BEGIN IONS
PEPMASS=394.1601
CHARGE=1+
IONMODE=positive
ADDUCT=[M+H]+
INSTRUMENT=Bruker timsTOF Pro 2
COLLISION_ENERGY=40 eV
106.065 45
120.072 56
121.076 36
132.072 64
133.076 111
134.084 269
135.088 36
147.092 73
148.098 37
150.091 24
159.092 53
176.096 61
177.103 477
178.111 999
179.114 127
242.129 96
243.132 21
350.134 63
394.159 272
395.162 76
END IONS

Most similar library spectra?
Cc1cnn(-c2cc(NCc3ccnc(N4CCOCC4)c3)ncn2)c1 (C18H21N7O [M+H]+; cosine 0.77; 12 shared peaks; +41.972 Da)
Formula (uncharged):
C17H18F3N7O
Which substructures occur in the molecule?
pyridine, morpholine, pyrimidine, trifluoromethyl
SMILES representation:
Cc1cc(NCc2ccnc(N3CCOCC3)c2)n2nc(C(F)(F)F)nc2n1
